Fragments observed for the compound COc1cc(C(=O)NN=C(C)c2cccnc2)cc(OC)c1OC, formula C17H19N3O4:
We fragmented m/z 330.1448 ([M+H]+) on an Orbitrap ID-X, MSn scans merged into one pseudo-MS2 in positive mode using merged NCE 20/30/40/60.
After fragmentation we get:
large, > 30 % | 195.0650 [C10H11O4+]
medium, 5–30 % | 53.0385, 79.0540, 81.0333, 95.0490, 152.0465, 167.0701 [C9H11O3+], 330.1450 [C17H20N3O4+]
